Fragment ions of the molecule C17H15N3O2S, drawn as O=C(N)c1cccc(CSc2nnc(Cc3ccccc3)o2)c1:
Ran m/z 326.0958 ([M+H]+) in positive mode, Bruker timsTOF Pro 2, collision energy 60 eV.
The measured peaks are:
strong (>30%): 77.040 [C6H5+] 79.055 [C6H7+] 89.040 [C7H5+] 90.047 [C7H6+] 106.066 [C7H8N+] 134.061 [C8H8NO+]
medium (5-30%): 118.043 121.012 [C7H5S+]
CCS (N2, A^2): 170.1
